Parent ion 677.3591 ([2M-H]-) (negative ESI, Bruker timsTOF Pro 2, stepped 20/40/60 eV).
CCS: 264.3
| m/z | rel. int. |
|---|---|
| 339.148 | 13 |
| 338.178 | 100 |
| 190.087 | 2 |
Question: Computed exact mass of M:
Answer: 339.1834
Question: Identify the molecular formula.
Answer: C21H25NO3
Question: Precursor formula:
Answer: C42H49N2O6-
Question: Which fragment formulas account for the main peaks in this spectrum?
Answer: 338.178 C21H24NO3-
Question: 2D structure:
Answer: CC(C)(C)c1ccc(O)c(NC(=O)c2cccc(C3CCOC3)c2)c1
